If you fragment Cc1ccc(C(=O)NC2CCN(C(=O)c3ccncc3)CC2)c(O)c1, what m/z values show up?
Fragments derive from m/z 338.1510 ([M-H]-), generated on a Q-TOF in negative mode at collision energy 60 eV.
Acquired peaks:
pk 176.0706 5 (C10H10NO2-), pk 149.0602 3 (C9H9O2-), pk 132.0456 18 (C8H6NO-), pk 107.0506 100 (C7H7O-)
pk 106.0427 11, pk 105.0345 6 (C7H5O-), pk 92.0271 12
CCS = 189.7
